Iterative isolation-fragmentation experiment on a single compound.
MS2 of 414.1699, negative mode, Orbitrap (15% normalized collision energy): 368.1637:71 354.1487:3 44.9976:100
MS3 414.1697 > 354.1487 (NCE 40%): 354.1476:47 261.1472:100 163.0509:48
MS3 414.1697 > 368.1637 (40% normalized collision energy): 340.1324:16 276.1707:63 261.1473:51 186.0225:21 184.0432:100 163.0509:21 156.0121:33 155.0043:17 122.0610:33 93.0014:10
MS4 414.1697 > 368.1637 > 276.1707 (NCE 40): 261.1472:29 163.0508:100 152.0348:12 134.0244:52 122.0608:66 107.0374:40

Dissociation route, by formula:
C18H28N3O6S- -(C2H4O2)-> C16H24N3O4S-
C18H28N3O6S- -(CH2O2)-> C17H26N3O4S- -(C2H4O2S)-> C15H22N3O2-
{"adduct": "[M+HCOO]-", "formula": "C17H27N3O4S", "smiles": "CCN1CCCC1CNC(=O)c1cc(S(=O)(=O)CC)c(N)cc1OC", "name": "amisulpride"}
